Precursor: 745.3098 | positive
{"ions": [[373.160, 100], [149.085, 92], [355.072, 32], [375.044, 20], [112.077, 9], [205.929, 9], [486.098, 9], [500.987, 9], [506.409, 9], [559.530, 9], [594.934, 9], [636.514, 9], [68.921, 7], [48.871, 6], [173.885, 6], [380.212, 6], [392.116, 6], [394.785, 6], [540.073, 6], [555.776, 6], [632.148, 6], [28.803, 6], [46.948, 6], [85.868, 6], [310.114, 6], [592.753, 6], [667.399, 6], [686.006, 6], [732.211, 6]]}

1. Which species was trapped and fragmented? [2M+H]+
2. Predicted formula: C20H24N2O3S
3. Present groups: secondary amine; aniline nitrogen; sulfonamide; benzene ring
4. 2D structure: O=S1(=O)CCCN1c1cccc(CNC2CCCOc3ccccc32)c1
5. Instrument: Bruker timsTOF Pro 2
6. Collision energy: stepped 20/40/60 eV
7. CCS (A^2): 246.0
